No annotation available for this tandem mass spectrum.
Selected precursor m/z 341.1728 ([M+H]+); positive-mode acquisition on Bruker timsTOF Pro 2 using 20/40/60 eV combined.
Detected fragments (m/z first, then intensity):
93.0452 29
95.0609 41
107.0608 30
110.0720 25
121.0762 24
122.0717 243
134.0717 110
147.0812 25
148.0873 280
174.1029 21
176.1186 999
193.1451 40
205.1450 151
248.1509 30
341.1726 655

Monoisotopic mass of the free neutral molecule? 340.1648. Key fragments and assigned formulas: 176.1186 C10H14N3+; 148.0873 C8H10N3+; 122.0717 C6H8N3+. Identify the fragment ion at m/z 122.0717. C6H8N3+. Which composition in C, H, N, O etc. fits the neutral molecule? C17H20N6O2. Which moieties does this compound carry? secondary amine; aniline nitrogen; piperidine; furan. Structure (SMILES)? Cc1ccc(N2CCCC(NCc3nc(-c4ccoc4)no3)C2)nn1. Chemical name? N-{[3-(furan-3-yl)-1,2,4-oxadiazol-5-yl]methyl}-1-(6-methylpyridazin-3-yl)piperidin-3-amine.
